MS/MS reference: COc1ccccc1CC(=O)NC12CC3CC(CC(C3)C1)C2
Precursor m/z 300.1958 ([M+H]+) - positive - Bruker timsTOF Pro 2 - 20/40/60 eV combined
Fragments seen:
* 300.196 -> 0.66
* 135.117 -> 1.00
* 107.086 -> 0.12
* 93.070 -> 0.17
* 91.054 -> 0.05
* 81.070 -> 0.05
* 79.054 -> 0.12
* 77.039 -> 0.07
